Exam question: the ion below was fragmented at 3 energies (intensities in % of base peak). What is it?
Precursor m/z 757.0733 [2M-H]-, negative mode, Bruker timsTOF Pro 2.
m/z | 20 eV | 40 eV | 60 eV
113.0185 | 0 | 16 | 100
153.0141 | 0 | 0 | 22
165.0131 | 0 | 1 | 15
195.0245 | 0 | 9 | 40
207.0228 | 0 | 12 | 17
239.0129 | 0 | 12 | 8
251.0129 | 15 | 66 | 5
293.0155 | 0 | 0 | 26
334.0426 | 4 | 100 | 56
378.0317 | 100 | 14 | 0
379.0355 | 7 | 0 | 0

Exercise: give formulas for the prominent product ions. 165.0131 C7H5N2OS-, 113.0185 C4H5N2S-
State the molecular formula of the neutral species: C16H14ClN3O4S
Compound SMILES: O=C(O)c1csc(CNC(=O)C2CC(=O)N(c3ccccc3Cl)C2)n1
